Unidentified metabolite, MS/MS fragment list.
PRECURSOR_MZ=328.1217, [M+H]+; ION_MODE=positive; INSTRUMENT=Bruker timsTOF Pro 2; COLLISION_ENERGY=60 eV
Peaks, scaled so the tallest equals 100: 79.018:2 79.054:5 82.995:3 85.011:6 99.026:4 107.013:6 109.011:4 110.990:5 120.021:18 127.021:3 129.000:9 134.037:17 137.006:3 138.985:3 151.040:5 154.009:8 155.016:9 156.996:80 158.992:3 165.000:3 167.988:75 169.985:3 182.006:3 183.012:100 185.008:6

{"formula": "C15H21NO5S", "smiles": "CC(C)(C)NC(=O)CCS(=O)(=O)c1ccc2c(c1)OCCO2", "name": "N-tert-butyl-3-(2,3-dihydro-1,4-benzodioxine-6-sulfonyl)propanamide"}
